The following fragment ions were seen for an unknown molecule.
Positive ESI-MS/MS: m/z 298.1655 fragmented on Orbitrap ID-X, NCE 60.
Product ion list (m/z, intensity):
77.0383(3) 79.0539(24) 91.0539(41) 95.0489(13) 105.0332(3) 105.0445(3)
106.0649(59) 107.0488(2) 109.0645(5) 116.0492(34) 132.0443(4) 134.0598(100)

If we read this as [M+H]+, the neutral should be 298.1655 - 1.0073 = 297.1582 Da.
Within 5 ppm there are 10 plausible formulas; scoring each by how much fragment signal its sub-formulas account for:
C16H27NS2 -0.9 ppm, 44%
C15H23NO5 +2.0 ppm, 86%
C16H19N5O -2.5 ppm, 100%
C8H21ClFN9 -3.4 ppm, 37%
m/z 105.0445 fits C6H5N2+ from C16H19N5O but has no sub-formula in C15H23NO5.
Note: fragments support C16H19N5O best. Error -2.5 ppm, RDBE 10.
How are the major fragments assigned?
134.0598 C8H8NO+, loss of C8H12N4
132.0443 C8H6NO+, loss of C8H14N4
116.0492 C8H6N+, loss of C8H14N4O
106.0649 C7H8N+, loss of C9H12N4O
105.0332 C7H5O+, loss of C9H15N5; benzoyl
91.0539 C7H7+, loss of C9H13N5O
79.0539 C6H7+, loss of C10H13N5O
77.0383 C6H5+, loss of C10H15N5O; phenyl
Q: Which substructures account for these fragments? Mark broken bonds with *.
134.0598 *C(=O)c1ccccc1NC
132.0443 *C(=O)c1ccccc1NC
106.0649 *c1ccccc1NC
105.0332 *C(=O)c1ccccc1*
Taken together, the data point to CNc1ccccc1C(=O)N1CCN(c2cnccn2)CC1 (C16H19N5O).
